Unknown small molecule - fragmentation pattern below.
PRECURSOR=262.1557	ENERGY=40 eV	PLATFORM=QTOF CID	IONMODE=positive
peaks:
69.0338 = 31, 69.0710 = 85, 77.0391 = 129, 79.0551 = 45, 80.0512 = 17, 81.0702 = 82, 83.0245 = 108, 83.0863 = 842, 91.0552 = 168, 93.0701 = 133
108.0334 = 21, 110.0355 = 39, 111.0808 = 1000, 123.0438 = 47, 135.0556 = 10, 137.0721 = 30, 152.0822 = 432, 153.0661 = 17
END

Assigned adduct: [M+H]+. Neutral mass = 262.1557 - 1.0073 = 261.1484 Da.
Formula: C14H19N3O2, +2.7 ppm, RDBE 7 (one of 8 candidates at 10 ppm).
Fragment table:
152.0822 C7H10N3O+, loss of C7H10O
137.0721 C7H9N2O+, loss of C7H11NO
110.0355 C4H4N3O+, loss of C10H16O
83.0863 C6H11+, loss of C8H9N3O2
83.0245 C3H3N2O+, loss of C11H17NO
81.0702 C6H9+, loss of C8H11N3O2
69.0710 C5H9+, loss of C9H11N3O2
Which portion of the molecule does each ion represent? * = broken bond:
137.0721 *CCC1CC1c1nc(*)no1
83.0863 *C1CC1CCC
81.0702 *C1CC1CCC
Our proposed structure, CCCc1nc(-c2noc(C3CC3CCC)n2)co1, matches the formula C14H19N3O2.
